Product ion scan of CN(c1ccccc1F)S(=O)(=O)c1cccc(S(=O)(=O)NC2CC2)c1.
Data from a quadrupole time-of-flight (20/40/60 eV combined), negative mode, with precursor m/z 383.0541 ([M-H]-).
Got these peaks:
peak,m/z,RelativeIntensity
1,383.055,1.00
2,195.036,0.71
3,141.001,0.15
4,139.994,0.13
5,124.057,0.12
6,223.985,0.07
7,63.964,0.06
8,204.963,0.05
9,123.999,0.04
10,167.017,0.03
11,119.004,0.03
12,138.986,0.03
13,328.013,0.03
Ion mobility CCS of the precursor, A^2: 179.9
